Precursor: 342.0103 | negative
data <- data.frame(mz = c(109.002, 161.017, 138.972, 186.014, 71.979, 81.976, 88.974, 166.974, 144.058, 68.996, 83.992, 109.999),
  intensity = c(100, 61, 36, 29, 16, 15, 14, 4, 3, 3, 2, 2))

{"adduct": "[M-H]-", "neutral_mass": "343.0173", "candidate_formulas": "C13H14Cl2F3NS (-0.1 ppm), C12H8F3N5S2 (+0.7 ppm), C12H5F4N5OS (+7.2 ppm); 113 CHNOPSFCl formulas within 10 ppm", "formula": "C12H8F3N5S2", "rdbe": "10", "smiles": "FC(F)(F)c1nnc(NCc2csc(-c3ccccn3)n2)s1", "name": "N-{[2-(pyridin-2-yl)-1,3-thiazol-4-yl]methyl}-5-(trifluoromethyl)-1,3,4-thiadiazol-2-amine", "instrument": "Bruker timsTOF Pro 2", "collision_energy": "60 eV", "ccs": "176.1"}
